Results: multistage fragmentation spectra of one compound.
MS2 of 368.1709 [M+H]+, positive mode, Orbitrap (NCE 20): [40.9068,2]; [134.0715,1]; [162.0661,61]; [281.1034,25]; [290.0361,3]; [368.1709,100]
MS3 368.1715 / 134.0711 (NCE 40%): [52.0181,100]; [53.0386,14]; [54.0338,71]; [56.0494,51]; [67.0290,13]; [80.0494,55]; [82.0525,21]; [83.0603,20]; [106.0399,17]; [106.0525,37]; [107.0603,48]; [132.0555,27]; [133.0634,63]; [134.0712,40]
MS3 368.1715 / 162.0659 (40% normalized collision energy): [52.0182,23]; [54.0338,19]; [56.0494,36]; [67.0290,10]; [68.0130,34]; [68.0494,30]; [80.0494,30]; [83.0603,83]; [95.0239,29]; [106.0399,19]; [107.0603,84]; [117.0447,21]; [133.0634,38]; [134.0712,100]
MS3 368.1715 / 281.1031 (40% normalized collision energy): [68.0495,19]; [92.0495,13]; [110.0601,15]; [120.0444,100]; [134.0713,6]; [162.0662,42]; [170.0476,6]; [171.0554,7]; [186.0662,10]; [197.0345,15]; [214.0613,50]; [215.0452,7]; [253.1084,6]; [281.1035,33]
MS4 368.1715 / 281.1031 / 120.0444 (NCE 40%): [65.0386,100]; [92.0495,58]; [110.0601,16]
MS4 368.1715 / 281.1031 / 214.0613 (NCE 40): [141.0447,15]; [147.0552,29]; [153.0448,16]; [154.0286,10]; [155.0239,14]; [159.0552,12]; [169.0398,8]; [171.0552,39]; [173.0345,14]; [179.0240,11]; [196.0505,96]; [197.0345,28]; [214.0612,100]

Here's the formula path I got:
C19H22N5O3+, minus C12H14N2O3 gives C7H8N3+
C19H22N5O3+, minus C11H14N2O2 gives C8H8N3O+
C19H22N5O3+, minus C4H9NO gives C15H13N4O2+, minus C8H7N3O gives C7H6NO+
{"formula": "C19H21N5O3", "smiles": "Nc1nc(C2CC2)ncc1C(=O)Nc1cccc(C(=O)N2CCOCC2)c1"}
